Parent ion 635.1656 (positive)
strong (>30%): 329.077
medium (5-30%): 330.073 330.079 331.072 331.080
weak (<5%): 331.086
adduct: [2M+Na]+
formula: C14H15ClN4O2
fragments: 329.077 C14H15ClN4NaO2+
instrument: Bruker timsTOF Pro 2
collision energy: 40 eV
ccs: 252.6
